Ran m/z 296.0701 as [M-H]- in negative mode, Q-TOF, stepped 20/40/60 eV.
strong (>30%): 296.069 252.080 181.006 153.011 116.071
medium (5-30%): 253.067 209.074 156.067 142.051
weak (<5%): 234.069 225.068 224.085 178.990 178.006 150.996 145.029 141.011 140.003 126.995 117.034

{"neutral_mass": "297.0768", "precursor_ion": "C14H15ClNO4-", "fragments": "252.080 C13H15ClNO2-; 181.006 C9H6ClO2-; 156.067 C7H10NO3-; 153.011 C8H6ClO-; 116.071 C5H10NO2-", "neutral_losses": "CO2 (carbon dioxide) to 252.080", "formula": "C14H16ClNO4", "rdbe": "7", "smiles": "C(=O)(O)C(NC(=O)C1Cc2cc(Cl)ccc2O1)C(C)C"}
